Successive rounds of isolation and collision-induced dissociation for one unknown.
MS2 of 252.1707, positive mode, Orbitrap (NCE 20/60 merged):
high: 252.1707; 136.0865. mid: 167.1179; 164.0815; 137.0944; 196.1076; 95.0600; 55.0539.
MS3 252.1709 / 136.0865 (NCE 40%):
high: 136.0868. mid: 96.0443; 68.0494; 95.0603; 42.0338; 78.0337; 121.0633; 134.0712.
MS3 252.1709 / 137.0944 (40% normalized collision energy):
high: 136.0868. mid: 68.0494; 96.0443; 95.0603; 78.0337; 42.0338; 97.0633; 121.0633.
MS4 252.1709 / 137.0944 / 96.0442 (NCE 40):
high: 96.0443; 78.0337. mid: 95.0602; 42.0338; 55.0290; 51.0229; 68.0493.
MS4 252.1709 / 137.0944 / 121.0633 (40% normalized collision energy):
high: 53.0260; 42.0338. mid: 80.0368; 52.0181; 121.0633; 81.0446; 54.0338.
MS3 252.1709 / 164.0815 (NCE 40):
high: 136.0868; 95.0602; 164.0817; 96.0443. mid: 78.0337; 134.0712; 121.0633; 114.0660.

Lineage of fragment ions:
C13H22N3O2+, minus C6H12O2 gives C7H10N3+
C13H22N3O2+, minus C6H11O2 gives C7H11N3+, minus CH4 gives C6H7N3+
C13H22N3O2+, minus C5H12O gives C8H10N3O+
What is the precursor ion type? [M+H]+. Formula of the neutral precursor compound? C13H21N3O2. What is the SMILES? COC(=O)C1CCc2nnc(CC(C)(C)C)n2C1.
